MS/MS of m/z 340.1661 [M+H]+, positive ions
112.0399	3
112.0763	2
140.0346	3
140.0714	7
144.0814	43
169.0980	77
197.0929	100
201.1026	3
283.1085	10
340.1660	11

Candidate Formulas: C19H21N3O3 (+1.6 ppm), C17H26NO4P (-3.3 ppm), C18H26ClNO3 (-3.8 ppm); 44 CHNOPSFCl formulas within 10 ppm
Formula: C19H21N3O3
Name: 2-[(1-ethyl-5-oxopyrrolidin-3-yl)formamido]-N-(naphthalen-1-yl)acetamide
Smiles: CCN1CC(C(=O)NCC(=O)Nc2cccc3ccccc23)CC1=O
Instrument: Bruker timsTOF Pro 2
Collision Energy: 20 eV
Ccs: 182.4
